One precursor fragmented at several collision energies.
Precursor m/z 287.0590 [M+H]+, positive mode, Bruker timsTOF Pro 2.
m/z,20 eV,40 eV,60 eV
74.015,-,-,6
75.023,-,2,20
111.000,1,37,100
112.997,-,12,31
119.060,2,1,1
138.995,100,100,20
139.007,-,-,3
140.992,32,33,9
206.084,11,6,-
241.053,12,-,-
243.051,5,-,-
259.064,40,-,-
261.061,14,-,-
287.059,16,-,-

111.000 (C6H4Cl+) becomes the base peak at high energy, while 138.995 (C7H4ClO+) holds that role at low energy.
FRAGMENTS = 259.064 C14H12ClN2O+; 241.053 C14H10ClN2+; 206.084 C14H10N2+; 138.995 C7H4ClO+; 111.000 C6H4Cl+; 75.023 C6H3+
FORMULA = C15H11ClN2O2
SMILES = C(=O)(c1ccc(Cl)cc1)N1CC(=O)Nc2ccccc21
